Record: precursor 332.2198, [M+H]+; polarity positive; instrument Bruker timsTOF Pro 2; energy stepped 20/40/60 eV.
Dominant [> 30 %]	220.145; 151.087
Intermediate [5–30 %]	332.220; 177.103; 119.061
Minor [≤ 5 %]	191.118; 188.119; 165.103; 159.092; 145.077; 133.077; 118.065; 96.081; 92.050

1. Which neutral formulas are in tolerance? C16H25N7O (+1.4 ppm), C16H33N3S2 (+2.8 ppm), C14H30N5O2P (-3.6 ppm), C15H30ClN5O (-4.1 ppm), C13H29N7OS (-8.8 ppm); 16 CHNOPSFCl formulas within 10 ppm
2. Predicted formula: C16H25N7O
3. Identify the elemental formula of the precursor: C16H26N7O+
4. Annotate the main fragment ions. 220.145 C12H18N3O+; 191.118 C11H15N2O+; 188.119 C11H14N3+; 177.103 C10H13N2O+; 151.087 C8H11N2O+; 145.077 C9H9N2+; 119.061 C7H7N2+
5. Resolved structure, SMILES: CCCn1nnnc1CN1CCCC(c2ccnc(COC)n2)C1
6. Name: 2-(methoxymethyl)-4-{1-[(1-propyl-1H-1,2,3,4-tetrazol-5-yl)methyl]piperidin-3-yl}pyrimidine
